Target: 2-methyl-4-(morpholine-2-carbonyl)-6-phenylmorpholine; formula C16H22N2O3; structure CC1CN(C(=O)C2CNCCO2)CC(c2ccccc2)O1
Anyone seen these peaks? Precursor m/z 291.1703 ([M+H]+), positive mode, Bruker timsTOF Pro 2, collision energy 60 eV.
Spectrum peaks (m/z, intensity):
+ up to 5%: 127.0550 / 132.0820 / 143.0721 / 143.0872 | ++ 5 to 30%: 68.0495 / 77.0385 / 79.0544 / 103.0543 / 115.0553 / 117.0582 / 117.0700 / 118.0644 / 119.0749 / 128.0619 / 144.0802 | +++ over 30%: 86.0602 / 91.0545 / 105.0698 / 130.0649
